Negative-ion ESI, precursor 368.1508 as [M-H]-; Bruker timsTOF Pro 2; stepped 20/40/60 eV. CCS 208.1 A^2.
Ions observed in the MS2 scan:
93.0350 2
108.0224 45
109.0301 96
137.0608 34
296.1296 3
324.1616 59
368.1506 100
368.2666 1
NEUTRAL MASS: 369.1576
PRECURSOR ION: C21H22NO5-
FRAGMENTS: 324.1616 C20H22NO3-, 137.0608 C8H9O2-, 109.0301 C6H5O2-, 108.0224 C6H4O2-
NEUTRAL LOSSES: CO2 (carbon dioxide) to 324.1616
FORMULA: C21H23NO5
RDBE: 11
SMILES: CCOc1ccccc1OC1CCN(C(=O)c2ccc(C(=O)O)cc2)CC1
NAME: 4-[4-(2-ethoxyphenoxy)piperidine-1-carbonyl]benzoic acid
